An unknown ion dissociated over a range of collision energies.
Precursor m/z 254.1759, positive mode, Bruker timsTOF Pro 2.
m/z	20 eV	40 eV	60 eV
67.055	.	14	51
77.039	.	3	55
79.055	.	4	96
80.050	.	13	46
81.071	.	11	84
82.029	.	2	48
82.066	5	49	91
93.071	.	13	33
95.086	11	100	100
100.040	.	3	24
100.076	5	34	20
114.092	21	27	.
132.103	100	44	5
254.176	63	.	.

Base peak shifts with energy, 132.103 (C6H14NO2+) first, then 95.086 (C7H11+) at the top of the ramp.
Adduct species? [M+H]+
Best-fit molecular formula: C14H23NO3
Record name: 2-(cyclohex-1-en-1-yl)-1-[(2S,4S)-2-(hydroxymethyl)-4-methoxypyrrolidin-1-yl]ethan-1-one
Structure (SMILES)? COC1CC(CO)N(C(=O)CC2=CCCCC2)C1
